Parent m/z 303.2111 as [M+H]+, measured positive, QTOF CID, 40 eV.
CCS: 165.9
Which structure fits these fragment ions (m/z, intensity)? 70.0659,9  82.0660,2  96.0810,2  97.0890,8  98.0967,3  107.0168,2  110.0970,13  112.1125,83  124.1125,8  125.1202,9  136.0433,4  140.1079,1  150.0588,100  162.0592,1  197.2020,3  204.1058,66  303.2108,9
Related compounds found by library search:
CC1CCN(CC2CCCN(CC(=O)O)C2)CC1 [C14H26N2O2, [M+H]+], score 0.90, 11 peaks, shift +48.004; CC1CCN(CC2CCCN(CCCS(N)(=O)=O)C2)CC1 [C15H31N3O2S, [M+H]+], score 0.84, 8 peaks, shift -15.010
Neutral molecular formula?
C15H30N2O2S
Which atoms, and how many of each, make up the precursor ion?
C15H31N2O2S+
Which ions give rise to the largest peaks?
204.1058 C9H18NO2S+, 150.0588 C5H12NO2S+, 125.1202 C8H15N+, 124.1125 C8H14N+, 112.1125 C7H14N+, 110.0970 C7H12N+, 97.0890 C6H11N+, 70.0659 C4H8N+
Which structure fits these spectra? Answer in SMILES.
CC1CCN(CC2CCCN(CCS(C)(=O)=O)C2)CC1
